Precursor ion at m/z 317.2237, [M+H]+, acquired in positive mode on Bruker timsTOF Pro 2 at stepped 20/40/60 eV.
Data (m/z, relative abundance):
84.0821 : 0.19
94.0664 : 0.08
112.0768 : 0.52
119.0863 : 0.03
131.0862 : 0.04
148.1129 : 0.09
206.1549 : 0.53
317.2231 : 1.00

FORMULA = C19H28N2O2
SMILES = Cc1ccc(C)c(C2CN(C(=O)C3CCNCC3)C(C)CO2)c1
